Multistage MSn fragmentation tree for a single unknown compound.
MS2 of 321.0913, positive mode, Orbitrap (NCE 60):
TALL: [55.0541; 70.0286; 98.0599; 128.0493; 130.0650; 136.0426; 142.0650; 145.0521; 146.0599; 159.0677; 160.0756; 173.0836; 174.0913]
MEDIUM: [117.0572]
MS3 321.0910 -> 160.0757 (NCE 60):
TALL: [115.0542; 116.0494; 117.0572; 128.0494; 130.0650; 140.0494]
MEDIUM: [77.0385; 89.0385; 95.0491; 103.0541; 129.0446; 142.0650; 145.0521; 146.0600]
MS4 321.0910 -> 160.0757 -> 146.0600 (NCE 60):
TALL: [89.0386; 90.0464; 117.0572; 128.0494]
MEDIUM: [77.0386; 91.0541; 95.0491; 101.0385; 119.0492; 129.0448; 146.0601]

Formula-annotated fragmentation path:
C15H17N2O4S+ -(C5H7NO3S)-> C10H10NO+ -(CH2)-> C9H8NO+
Adduct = [M+H]+
Formula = C15H16N2O4S
Smiles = COc1cc(C(=O)N2CCS(=O)(=O)CC2)c2ccccc2n1
